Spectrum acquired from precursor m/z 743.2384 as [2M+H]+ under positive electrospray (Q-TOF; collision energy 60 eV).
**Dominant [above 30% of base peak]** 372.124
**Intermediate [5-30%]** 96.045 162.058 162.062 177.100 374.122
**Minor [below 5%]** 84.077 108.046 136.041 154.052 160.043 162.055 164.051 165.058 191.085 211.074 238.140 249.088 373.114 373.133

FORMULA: C15H21N3O6S
PRECURSOR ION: C30H43N6O12S2+
FRAGMENTS: 162.058 C6H12NO2S+, 162.055 C9H8NO2+, 136.041 C4H10NO2S+, 96.045 C5H6NO+
GROUPS: carboxylic acid; amide; sulfonamide; pyridine; piperidine
NAME: 2-[N-(1-methanesulfonylpiperidin-4-yl)-2-(pyridin-3-yloxy)acetamido]acetic acid
SMILES: CS(=O)(=O)N1CCC(N(CC(=O)O)C(=O)COc2cccnc2)CC1
